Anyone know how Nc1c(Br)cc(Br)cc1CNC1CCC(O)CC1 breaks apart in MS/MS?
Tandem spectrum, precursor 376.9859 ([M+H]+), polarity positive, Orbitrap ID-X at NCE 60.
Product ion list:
Dominant (over 30%): 261.8854,182.9676
Intermediate (5 to 30%): 181.9598,104.0493,81.0697
Minor (up to 5%): 155.9567,116.1068
